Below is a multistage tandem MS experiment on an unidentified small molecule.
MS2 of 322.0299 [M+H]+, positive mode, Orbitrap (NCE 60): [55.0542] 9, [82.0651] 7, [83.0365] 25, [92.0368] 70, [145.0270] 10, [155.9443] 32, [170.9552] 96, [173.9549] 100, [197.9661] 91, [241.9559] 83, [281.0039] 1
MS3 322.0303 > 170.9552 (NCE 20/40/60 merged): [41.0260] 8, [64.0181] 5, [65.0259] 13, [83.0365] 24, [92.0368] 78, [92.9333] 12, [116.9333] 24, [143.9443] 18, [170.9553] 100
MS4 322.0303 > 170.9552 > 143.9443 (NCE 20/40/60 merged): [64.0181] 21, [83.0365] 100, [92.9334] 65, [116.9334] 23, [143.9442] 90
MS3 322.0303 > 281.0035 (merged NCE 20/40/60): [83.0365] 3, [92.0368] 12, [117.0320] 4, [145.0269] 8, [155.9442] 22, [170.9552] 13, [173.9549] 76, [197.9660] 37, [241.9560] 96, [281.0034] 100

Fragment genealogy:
C12H13BrN5O+ -(C2H3N)-> C10H10BrN4O+
formula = C12H12BrN5O
smiles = CCC(CC#N)NC(=O)c1nnc2ccc(Br)cn12
